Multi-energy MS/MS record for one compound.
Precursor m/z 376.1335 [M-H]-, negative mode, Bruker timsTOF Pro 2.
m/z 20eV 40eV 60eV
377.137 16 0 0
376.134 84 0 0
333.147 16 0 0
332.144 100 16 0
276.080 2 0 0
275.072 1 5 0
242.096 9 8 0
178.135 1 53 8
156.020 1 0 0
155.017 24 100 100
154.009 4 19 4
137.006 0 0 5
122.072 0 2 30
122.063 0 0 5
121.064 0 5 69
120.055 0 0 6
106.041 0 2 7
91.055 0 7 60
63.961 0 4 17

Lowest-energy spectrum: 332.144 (C17H22N3O2S-) on top. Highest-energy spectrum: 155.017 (C7H7O2S-) on top.
1. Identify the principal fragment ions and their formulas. 332.144 C17H22N3O2S-, 178.135 C10H16N3-, 155.017 C7H7O2S-, 154.009 C5H4N3OS-, 122.072 C6H8N3-, 121.064 C8H9O-, 91.055 C7H7-, 63.961 O2S-
2. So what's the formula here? C18H23N3O4S
3. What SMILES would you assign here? n1cc(NS(=O)(=O)c2ccc(C)c(C(=O)O)c2)c(C2CC2)n1CC(C)C
